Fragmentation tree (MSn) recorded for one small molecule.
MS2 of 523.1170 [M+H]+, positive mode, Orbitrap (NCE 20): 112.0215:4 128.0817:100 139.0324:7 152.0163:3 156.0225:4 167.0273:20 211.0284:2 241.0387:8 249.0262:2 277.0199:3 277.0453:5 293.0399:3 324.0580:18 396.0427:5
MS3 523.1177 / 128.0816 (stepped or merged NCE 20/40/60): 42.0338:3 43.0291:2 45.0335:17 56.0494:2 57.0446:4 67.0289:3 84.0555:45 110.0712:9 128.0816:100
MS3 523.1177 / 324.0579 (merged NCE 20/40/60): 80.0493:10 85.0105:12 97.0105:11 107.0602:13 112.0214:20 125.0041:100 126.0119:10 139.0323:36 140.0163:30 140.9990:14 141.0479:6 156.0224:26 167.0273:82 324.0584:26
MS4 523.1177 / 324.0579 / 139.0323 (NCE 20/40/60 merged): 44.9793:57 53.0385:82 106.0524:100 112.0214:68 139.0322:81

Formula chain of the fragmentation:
C19H23N8O6S2+, minus C14H13N5O5S2 gives C5H10N3O+
C19H23N8O6S2+, minus C7H9N3O4 gives C12H14N5O2S2+
Question: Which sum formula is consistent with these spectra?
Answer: C19H22N8O6S2
Question: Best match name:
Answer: cefoselisum
Question: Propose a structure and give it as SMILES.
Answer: CON=C(C(=O)NC1C(=O)N2C(C(=O)O)=C(Cn3ccc(=N)n3CCO)CSC12)c1csc(N)n1
